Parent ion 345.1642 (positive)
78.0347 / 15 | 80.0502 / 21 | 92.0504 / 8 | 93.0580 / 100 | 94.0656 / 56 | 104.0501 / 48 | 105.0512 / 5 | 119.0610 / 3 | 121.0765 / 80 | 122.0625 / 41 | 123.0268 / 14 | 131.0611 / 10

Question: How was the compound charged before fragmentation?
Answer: [M+H]+
Question: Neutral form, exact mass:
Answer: 344.1558
Question: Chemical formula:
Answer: C19H24N2O2S
Question: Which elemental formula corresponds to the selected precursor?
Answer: C19H25N2O2S+
Question: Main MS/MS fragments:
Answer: 131.0611 C8H7N2+, 123.0268 C7H7S+, 121.0765 C7H9N2+, 104.0501 C7H6N+, 94.0656 C6H8N+, 93.0580 C6H7N+, 80.0502 C5H6N+, 78.0347 C5H4N+
Question: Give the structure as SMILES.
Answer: c1cc(C(C)(C)C)ccc1SCC(=O)NC(CO)c1ccccn1
Question: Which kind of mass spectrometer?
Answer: Bruker timsTOF Pro 2
Question: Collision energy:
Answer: 60 eV
Question: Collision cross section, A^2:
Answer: 183.0
